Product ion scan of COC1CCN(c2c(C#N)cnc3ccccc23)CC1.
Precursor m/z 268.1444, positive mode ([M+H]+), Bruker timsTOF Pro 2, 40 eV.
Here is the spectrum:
[155.060, 0.06]; [181.064, 0.23]; [182.072, 1.00]; [268.145, 0.08]
